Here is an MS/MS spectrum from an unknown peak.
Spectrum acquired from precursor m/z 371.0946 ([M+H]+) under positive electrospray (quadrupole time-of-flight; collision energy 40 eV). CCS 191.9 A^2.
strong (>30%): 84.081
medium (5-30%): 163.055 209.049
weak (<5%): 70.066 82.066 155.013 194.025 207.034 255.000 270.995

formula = C15H19ClN4O3S
groups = methoxy, secondary amine, sulfonamide, benzene ring, piperidine, pyrazole, aryl chloride
smiles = COc1ccc(Cl)cc1-n1cc(S(=O)(=O)NC2CCCNC2)cn1
